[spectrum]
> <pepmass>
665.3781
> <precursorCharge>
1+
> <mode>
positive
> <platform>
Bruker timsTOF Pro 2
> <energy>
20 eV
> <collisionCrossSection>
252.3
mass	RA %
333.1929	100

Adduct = [2M+H]+
Formula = C17H24N4O3
